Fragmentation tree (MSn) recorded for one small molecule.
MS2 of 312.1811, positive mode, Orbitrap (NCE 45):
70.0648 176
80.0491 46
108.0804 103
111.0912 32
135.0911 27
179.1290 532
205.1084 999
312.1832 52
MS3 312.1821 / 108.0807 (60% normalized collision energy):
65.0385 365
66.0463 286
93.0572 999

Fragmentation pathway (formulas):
C17H22N5O+, minus C10H12N4O gives C7H10N+
Question: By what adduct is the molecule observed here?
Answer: [M+H]+
Question: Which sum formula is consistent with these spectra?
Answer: C17H21N5O
Question: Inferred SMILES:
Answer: Cc1cccc(NC(=O)Nc2cc(N3CCCCC3)ncn2)c1
